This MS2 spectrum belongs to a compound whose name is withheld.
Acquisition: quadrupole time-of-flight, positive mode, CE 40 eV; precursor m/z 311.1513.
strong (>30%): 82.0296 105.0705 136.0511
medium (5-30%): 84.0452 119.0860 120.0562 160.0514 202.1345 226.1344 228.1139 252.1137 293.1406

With [M+H]+ as the ion type, we get M = 311.1513 - 1.0073 = 310.1440.
32 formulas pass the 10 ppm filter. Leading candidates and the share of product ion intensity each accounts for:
C14H19FN4O3 -0.3 ppm, 83%
C17H18N4O2 +3.4 ppm, 100%
C14H22N4O2S -7.5 ppm, 78%
C10H15FN10O +8.4 ppm, 100%
Tie-break: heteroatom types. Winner C17H18N4O2 (+3.4 ppm, RDBE 11); runner-up C10H15FN10O needs more element kinds.
Annotated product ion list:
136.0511 C6H6N3O+, loss of C11H13NO
119.0860 C9H11+, loss of C8H8N4O2
105.0705 C8H9+, loss of C9H10N4O2
84.0452 C4H6NO+, loss of C13H13N3O
82.0296 C4H4NO+, loss of C13H15N3O
Candidate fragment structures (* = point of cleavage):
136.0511 *CCc1cc(NC(*)=O)[nH]n1
119.0860 *CCc1ccccc1C
105.0705 *Cc1ccccc1C
84.0452 *c1cc(C)no1
Structure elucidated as C(Cc1cc(NC(=O)c2cc(C)no2)[nH]n1)c1ccccc1C; its formula is C17H18N4O2.
